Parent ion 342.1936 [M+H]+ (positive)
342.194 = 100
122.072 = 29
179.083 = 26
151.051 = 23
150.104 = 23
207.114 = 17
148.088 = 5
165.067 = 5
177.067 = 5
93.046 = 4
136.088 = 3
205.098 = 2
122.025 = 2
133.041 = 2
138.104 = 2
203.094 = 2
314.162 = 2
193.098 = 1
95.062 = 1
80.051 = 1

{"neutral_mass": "341.1852", "formula": "C18H23N5O2", "fragments": "207.114 C11H15N2O2+; 179.083 C9H11N2O2+; 177.067 C9H9N2O2+; 165.067 C8H9N2O2+; 151.051 C7H7N2O2+; 150.104 C8H12N3+; 148.088 C8H10N3+; 122.072 C6H8N3+", "smiles": "CCOC(=O)c1ccc(N2CCCN(c3nccc(C)n3)CC2)nc1", "instrument": "Bruker timsTOF Pro 2", "collision_energy": "stepped 20/40/60 eV", "ccs": "177.7"}
